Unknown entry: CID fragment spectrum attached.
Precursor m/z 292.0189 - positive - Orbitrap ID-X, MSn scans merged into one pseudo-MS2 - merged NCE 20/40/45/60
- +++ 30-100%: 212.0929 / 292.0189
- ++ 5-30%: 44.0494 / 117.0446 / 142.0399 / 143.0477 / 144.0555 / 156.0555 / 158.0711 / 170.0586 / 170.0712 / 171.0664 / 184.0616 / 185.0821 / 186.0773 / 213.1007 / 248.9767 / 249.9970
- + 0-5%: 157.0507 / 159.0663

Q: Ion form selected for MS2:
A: [M+H]+
Q: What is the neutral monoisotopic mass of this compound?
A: 291.0120
Q: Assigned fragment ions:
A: 248.9767 C9H6BrN4+; 213.1007 C11H11N5+; 212.0929 C11H10N5+; 186.0773 C9H8N5+; 184.0616 C9H6N5+; 171.0664 C9H7N4+; 144.0555 C8H6N3+; 44.0494 C2H6N+
Q: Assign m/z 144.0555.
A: C8H6N3+
Q: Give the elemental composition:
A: C11H10BrN5
Q: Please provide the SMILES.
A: c1(Br)c(NC2=NCCN2)ccc2nccnc12
Q: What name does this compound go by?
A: brimonidine
